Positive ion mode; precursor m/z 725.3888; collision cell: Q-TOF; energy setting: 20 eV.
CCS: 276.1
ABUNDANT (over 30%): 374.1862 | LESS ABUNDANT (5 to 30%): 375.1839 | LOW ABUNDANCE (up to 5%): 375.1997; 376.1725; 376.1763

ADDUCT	[2M+Na]+
FORMULA	C18H29N3O2S
PRECURSOR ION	C36H58N6NaO4S2+
